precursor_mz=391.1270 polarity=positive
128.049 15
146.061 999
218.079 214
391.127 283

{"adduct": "[M+H]+", "neutral_mass": "390.1191", "candidate_formulas": "C12H20Cl2N10O (-0.4 ppm), C20H17F3N2O3 (+1.5 ppm), C17H27Cl2F3S (+8.9 ppm); 154 CHNOPSFCl formulas within 10 ppm", "formula": "C20H17F3N2O3", "precursor_ion": "C20H18F3N2O3+", "fragments": "218.079 C10H11F3NO+", "groups": "amide, lactam, benzene ring, trifluoromethyl", "smiles": "O=C1CC(C(=O)N2CCCc3cc(OC(F)(F)F)ccc32)c2ccccc2N1", "instrument": "Bruker timsTOF Pro 2", "collision_energy": "20 eV", "ccs": "183.8"}
